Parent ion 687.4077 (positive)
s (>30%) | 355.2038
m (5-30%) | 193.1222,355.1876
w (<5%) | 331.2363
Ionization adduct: [2M+Na]+
What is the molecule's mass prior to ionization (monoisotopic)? 332.2100
Elemental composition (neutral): C19H28N2O3
Formula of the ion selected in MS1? C38H56N4NaO6+
Name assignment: N-(3,4-dihydro-2H-1-benzopyran-6-yl)-3-methyl-2-[(oxan-4-yl)amino]butanamide
Structural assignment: CC(C)C(NC1CCOCC1)C(=O)Nc1ccc2c(c1)CCCO2
MS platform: Bruker timsTOF Pro 2
Collision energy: 40 eV
Collision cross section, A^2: 269.0
